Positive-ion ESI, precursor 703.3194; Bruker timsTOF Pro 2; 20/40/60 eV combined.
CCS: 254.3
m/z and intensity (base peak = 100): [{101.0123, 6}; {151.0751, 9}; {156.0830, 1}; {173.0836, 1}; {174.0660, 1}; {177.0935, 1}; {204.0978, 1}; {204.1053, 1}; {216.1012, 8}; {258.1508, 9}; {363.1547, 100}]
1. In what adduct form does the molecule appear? [2M+Na]+
2. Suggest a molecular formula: C17H20N6O2
3. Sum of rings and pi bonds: 11
4. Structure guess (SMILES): COc1ccc(CN(CC2CC2)c2ccc3nnnn3n2)c(OC)c1
